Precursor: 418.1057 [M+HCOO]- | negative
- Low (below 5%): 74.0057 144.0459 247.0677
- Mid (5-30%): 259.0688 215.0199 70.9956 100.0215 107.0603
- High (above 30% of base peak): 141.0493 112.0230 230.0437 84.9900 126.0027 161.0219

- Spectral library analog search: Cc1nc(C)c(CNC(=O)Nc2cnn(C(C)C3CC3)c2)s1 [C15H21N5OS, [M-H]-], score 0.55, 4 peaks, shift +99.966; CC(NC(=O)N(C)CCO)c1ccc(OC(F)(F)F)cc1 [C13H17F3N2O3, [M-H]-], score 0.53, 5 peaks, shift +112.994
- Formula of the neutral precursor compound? C16H18F3N3O2S
- Fragment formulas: 230.0437 C10H7F3NO2-; 161.0219 C7H4F3O-; 144.0459 C9H6NO-; 141.0493 C6H9N2S-; 112.0230 C5H6NS-; 84.9900 CF3O-
- Structure, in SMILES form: Cc1nc(C)c(CNC(=O)NC(C)c2ccc(OC(F)(F)F)cc2)s1
- Title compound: 3-[(2,4-dimethyl-1,3-thiazol-5-yl)methyl]-1-[(1S)-1-[4-(trifluoromethoxy)phenyl]ethyl]urea
- MS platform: Bruker timsTOF Pro 2
- Energy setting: 40 eV
- CCS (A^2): 196.7
